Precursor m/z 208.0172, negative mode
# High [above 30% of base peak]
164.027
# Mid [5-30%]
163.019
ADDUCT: [M-H]-
FORMULA: C10H8ClNO2
FRAGMENTS: 164.027 C9H7ClN-; 163.019 C9H6ClN-
SMILES: Cc1ccc2[nH]c(C(=O)O)c(Cl)c2c1
INSTRUMENT: Orbitrap ID-X
COLLISION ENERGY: NCE 60
